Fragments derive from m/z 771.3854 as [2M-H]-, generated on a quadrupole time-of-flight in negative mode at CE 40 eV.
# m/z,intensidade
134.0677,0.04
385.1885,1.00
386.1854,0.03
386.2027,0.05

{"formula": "C20H26N4O4", "fragments": "385.1885 C20H25N4O4-"}
